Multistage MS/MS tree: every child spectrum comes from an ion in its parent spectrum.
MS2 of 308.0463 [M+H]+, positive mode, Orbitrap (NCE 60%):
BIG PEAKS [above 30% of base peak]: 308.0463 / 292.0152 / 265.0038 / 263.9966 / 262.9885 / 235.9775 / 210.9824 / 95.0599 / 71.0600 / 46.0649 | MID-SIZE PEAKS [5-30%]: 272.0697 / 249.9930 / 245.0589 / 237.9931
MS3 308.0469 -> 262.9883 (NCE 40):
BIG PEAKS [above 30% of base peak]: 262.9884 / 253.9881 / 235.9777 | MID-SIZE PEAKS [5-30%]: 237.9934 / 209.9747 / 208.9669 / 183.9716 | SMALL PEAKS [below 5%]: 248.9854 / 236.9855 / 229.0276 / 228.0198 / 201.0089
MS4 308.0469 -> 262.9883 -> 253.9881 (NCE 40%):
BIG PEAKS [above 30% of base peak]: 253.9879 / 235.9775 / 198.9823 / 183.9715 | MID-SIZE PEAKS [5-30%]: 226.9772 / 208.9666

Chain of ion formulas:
C13H12Cl2N5+ -(C2H7N)-> C11H5Cl2N4+
FORMULA	C13H11Cl2N5
SMILES	CN(C)c1ncnc2c1cnn2-c1ccc(Cl)c(Cl)c1
